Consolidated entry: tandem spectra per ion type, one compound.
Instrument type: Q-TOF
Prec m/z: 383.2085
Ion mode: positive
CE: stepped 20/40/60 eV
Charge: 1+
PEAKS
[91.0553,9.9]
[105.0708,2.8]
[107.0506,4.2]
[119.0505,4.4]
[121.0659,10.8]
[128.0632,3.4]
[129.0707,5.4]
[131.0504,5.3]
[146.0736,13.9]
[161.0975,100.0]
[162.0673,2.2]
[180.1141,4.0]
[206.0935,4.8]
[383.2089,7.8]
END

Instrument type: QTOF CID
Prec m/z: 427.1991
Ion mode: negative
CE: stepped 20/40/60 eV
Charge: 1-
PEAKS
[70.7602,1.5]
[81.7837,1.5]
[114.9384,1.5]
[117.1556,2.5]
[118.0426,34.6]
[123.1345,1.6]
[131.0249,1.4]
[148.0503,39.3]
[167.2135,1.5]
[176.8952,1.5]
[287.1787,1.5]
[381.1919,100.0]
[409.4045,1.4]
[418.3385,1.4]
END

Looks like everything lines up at 382.2012 from 383.2085 as [M+H]+; 382.2009 from 427.1991 as [M+HCOO]- neutral.
FORMULA: C21H26N4O3
FRAGMENTS: from the [M+HCOO]- precursor, 381.1919 C21H25N4O3-; 148.0503 C7H6N3O-; 118.0426 C6H4N3-
SMILES: COc1ccc(C(NC(=O)Nc2cccnc2N2CCOCC2)C2CC2)cc1
